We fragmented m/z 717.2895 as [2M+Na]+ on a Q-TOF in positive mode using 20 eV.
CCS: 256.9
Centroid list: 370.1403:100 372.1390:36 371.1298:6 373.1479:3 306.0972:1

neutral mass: 347.1513
formula: C17H22ClN5O
